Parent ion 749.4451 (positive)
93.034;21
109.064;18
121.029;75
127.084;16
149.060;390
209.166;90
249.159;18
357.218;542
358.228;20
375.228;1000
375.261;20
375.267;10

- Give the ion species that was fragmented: [2M+H]+
- Monoisotopic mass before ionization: 374.2206
- Which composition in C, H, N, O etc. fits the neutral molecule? C21H30N2O4
- What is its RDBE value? 8
- Compound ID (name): N-[1-(4-ethoxybenzoyl)piperidin-4-yl]-2-(1-hydroxycyclopentyl)acetamide
- Elucidated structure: C1CCCC1(O)CC(=O)NC1CCN(C(=O)c2ccc(OCC)cc2)CC1
- Instrument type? Bruker timsTOF Pro 2
- Energy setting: stepped 20/40/60 eV
- Collision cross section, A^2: 287.7
